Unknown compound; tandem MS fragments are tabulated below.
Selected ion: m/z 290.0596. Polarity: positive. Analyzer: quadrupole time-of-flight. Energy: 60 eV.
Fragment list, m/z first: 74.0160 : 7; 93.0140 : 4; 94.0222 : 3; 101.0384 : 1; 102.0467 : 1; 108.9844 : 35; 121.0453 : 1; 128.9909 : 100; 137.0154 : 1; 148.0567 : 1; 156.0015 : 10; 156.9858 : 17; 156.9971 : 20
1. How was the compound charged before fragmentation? [M+H]+
2. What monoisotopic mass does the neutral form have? 289.0517
3. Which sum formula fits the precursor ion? C12H14ClFNO4+
4. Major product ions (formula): 156.9858 C7H3ClFO+; 156.0015 C7H4ClFN+; 128.9909 C6H3ClF+; 108.9844 C6H2Cl+; 93.0140 C6H2F+
5. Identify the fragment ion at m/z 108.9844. C6H2Cl+
6. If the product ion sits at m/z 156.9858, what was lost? C5H11NO3
7. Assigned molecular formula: C12H13ClFNO4
8. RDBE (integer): 6
9. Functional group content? carboxylic acid, amide, methoxy, benzene ring, aryl fluoride, aryl chloride
10. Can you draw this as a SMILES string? COCC(C)(NC(=O)c1ccc(Cl)c(F)c1)C(=O)O
11. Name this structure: 2-[(4-chloro-3-fluorophenyl)formamido]-3-methoxy-2-methylpropanoic acid
